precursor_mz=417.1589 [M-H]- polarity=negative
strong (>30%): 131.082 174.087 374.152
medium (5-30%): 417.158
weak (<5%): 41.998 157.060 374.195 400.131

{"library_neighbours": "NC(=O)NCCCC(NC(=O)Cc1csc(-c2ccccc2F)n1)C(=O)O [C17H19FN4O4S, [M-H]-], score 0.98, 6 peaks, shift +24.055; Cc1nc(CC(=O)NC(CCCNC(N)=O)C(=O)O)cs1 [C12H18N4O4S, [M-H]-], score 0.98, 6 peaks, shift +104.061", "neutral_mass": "418.1675", "candidate_formulas": "C16H31FO9S (-2.6 ppm), C16H28ClN6O3P (+3.0 ppm), C20H26N4O4S (-3.1 ppm), C16H36ClN2O2PS2 (+4.2 ppm); 76 CHNOPSFCl formulas within 5 ppm", "formula": "C20H26N4O4S", "fragments": "374.152 C19H24N3O3S-, 174.087 C6H12N3O3-, 131.082 C5H11N2O2-", "smiles": "CC(C)c1ccc(-c2nc(CC(=O)NC(CCCNC(N)=O)C(=O)O)cs2)cc1", "name": "(2R)-5-(carbamoylamino)-2-(2-{2-[4-(propan-2-yl)phenyl]-1,3-thiazol-4-yl}acetamido)pentanoic acid", "instrument": "Orbitrap ID-X", "collision_energy": "NCE 20"}
